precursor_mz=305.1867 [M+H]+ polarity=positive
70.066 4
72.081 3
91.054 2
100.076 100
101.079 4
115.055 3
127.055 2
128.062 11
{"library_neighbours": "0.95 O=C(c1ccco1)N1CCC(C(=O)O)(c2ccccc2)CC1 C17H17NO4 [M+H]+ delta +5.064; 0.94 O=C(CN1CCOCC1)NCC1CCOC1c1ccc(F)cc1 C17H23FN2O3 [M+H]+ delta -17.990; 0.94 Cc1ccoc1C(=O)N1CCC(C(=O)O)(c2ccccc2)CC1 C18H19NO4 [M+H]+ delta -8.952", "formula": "C17H24N2O3", "groups": "amide, tertiary amine, benzene ring, morpholine", "smiles": "C1CN(CC(=O)NCC2CCOC2c2ccccc2)CCO1", "instrument": "Bruker timsTOF Pro 2", "collision_energy": "60 eV", "ccs": "171.2"}
